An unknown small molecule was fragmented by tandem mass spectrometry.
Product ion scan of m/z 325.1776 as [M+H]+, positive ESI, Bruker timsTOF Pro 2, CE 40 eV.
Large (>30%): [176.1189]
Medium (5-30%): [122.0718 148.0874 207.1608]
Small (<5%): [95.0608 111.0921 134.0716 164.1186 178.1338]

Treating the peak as [M+H]+ leaves a neutral of 325.1776 - 1.0073 = 324.1703 Da.
Mass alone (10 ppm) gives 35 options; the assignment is C17H20N6O, error +1.4 ppm, RDBE 11.
Taking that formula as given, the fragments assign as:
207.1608 C11H19N4+, loss of C6H2N2O
176.1189 C10H14N3+, loss of C7H7N3O
148.0874 C8H10N3+, loss of C9H11N3O
122.0718 C6H8N3+, loss of C11H13N3O
Record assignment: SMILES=Cc1ccc(N2CCCC(N(C)C(=O)c3cc(C#N)c[nH]3)C2)nn1; formula=C17H20N6O
